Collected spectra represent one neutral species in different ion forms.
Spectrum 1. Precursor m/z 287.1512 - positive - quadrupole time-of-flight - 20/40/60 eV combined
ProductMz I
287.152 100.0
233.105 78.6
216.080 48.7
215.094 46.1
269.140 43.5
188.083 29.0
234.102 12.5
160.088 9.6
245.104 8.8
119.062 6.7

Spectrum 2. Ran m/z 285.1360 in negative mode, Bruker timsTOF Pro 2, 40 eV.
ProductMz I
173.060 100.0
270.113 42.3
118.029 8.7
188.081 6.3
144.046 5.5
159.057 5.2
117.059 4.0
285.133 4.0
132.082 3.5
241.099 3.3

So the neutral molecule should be 286.1439 from 287.1512 as [M+H]+, 286.1433 from 285.1360 as [M-H]-.
FORMULA	C15H18N4O2
FRAGMENTS	from the [M+H]+ precursor, 269.140 C15H17N4O+; 233.105 C11H13N4O2+; 216.080 C11H10N3O2+; 215.094 C11H11N4O+; 188.083 C10H10N3O+
SMILES	Cn1[nH]c(=O)c2c(C(=O)NCC3CC3)cc(C3CC3)nc21
